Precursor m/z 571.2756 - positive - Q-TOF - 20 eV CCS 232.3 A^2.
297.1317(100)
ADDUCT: [2M+Na]+
NEUTRAL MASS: 274.1430
FORMULA: C14H18N4O2
PRECURSOR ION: C28H36N8NaO4+
